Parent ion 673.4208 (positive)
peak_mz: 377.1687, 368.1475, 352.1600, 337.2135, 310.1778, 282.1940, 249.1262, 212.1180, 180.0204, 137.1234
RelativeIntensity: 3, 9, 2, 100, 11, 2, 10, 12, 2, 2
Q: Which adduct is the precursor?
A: [2M+H]+
Q: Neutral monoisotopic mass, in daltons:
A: 336.2062
Q: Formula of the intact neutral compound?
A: C19H24N6
Q: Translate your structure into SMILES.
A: Cc1cccc2c(N3CCCC3c3nncn3CC(C)C)ncnc12
Q: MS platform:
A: Bruker timsTOF Pro 2
Q: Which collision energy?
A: stepped 20/40/60 eV
Q: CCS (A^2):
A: 241.1
